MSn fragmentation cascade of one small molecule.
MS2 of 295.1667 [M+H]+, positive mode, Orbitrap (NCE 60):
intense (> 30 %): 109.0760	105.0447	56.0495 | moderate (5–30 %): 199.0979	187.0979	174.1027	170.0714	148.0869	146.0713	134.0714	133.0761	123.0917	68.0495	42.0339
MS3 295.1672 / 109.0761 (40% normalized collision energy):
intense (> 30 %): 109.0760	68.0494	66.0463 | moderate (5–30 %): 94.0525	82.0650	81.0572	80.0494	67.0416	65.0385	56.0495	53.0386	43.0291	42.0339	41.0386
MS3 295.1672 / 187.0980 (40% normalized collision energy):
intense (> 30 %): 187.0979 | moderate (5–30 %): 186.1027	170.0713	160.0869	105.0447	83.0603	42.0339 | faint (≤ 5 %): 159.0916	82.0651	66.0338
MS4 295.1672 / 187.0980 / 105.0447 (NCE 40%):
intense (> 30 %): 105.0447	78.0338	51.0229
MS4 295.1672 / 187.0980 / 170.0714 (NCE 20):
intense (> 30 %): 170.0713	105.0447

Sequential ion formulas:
C16H19N6+, minus C10H10N4 gives C6H9N2+
C16H19N6+, minus C6H8N2 gives C10H11N4+, minus C4H6N2 gives C6H5N2+
C16H19N6+, minus C6H8N2 gives C10H11N4+, minus H3N gives C10H8N3+
1. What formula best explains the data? C16H18N6
2. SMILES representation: Cc1cc(Nc2c(C)nn(C)c2C)nc(-c2cccnc2)n1
